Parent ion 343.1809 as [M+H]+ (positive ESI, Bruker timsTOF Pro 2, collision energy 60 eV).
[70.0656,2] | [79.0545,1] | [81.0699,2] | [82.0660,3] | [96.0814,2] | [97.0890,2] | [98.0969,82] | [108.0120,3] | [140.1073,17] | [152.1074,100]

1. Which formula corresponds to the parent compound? C15H26N4O3S
2. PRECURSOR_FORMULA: C15H27N4O3S+
3. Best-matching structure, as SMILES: Cc1cc(C)n(CC2CCCCN2C(=O)CCNS(C)(=O)=O)n1
